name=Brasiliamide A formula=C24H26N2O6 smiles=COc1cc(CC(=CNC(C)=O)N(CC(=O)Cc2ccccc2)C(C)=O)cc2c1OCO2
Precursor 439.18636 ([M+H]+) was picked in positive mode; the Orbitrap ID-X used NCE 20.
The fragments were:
strong (>30%): 380.14992 [C22H22NO5+] 338.13912 [C20H20NO4+]
medium (5-30%): 337.13113 [C20H19NO4+]
weak (<5%): 397.17656 [C22H25N2O5+] 379.16583 [C22H23N2O4+] 165.05466 [C9H9O3+]
